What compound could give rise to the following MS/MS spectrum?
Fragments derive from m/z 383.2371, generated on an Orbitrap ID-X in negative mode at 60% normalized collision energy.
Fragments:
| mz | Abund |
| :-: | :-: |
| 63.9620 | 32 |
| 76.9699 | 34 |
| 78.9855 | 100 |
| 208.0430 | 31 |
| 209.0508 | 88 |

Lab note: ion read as [M-H]-, so M = 383.2371 + 1.0073 = 384.2444 Da.
Formula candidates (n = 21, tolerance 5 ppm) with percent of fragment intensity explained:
C20H36N2O3S -0.7 ppm, 100%
C14H37N6O2PS +1.9 ppm, 69%
C13H33FN8O2S +3.3 ppm, 69%
C17H37FN2O4S -3.7 ppm, 58%
Result: C20H36N2O3S explains the most MS/MS signal at -0.7 ppm, RDBE 4.
Top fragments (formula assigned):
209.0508 C10H11NO2S-, loss of C10H24NO
208.0430 C10H10NO2S-, loss of C10H25NO
78.9855 CH3O2S-, loss of C19H32N2O
76.9699 CHO2S-, loss of C19H34N2O
63.9620 O2S-, loss of C20H35N2O
Pieces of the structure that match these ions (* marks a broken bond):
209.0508 *CCC(*)c1ccc(NS(C)(=O)=O)cc1
208.0430 *CCC(*)c1ccc(NS(C)(=O)=O)cc1
78.9855 *S(C)(=O)=O
76.9699 *S(C)(=O)=O
Any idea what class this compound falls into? Benzenoids > Benzene and substituted derivatives > Phenylbutylamines
The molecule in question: Ibutilide (C20H36N2O3S), SMILES OC(CCCN(CC)CCCCCCC)c1ccc(NS(C)(=O)=O)cc1.
